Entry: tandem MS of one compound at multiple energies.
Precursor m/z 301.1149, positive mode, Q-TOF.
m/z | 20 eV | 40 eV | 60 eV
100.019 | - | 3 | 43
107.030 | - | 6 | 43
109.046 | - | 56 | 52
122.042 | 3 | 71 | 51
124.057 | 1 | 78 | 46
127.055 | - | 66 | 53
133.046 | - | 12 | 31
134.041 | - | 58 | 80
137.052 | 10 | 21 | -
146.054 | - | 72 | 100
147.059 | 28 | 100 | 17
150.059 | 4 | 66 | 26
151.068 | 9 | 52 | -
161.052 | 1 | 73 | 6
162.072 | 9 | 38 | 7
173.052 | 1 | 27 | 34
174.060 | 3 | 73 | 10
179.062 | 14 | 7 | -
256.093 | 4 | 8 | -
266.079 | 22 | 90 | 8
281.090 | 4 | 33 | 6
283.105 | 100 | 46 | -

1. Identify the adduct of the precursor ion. [M+H]+
2. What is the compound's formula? C17H14F2N2O
3. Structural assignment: N#Cc1c(F)cccc1N1CC(O)CC1c1cccc(F)c1
4. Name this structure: 2-fluoro-6-[2-(3-fluorophenyl)-4-hydroxypyrrolidin-1-yl]benzonitrile
